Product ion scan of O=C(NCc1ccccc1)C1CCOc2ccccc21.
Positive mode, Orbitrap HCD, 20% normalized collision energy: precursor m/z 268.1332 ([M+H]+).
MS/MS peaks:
strong (>30%): 223.1117 91.0541
medium (5-30%): 268.1331 133.0647 108.0806
weak (<5%): 190.0862
